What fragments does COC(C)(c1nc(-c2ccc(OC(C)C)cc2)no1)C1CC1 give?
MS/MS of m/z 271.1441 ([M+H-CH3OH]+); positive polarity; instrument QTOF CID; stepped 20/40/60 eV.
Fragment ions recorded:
mz_values = [203.082, 133.041, 161.037, 271.145, 95.050, 160.076, 201.103, 81.035]
intensity_values = [100, 84, 34, 29, 26, 17, 17, 8]
ann = ["C11H11N2O2+", "C7H5N2O+", "", "C16H19N2O2+", "C6H7O+", "", "C12H13N2O+", "C5H5O+"]
CCS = 173.9
